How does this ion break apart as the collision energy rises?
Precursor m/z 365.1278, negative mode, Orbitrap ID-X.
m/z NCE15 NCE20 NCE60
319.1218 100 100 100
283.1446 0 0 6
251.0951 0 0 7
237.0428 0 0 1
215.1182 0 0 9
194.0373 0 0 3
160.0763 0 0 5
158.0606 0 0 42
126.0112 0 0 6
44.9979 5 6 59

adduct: [M+HCOO]-
fragments: 319.1218 C17H20ClN2O2-; 158.0606 C10H8NO-
formula: C17H21ClN2O2
smiles: O=C(NC1CCCCC1)c1cc(NC(=O)C2CC2)ccc1Cl
name: 2-chloro-N-cyclohexyl-5-[(cyclopropylcarbonyl)amino]benzamide
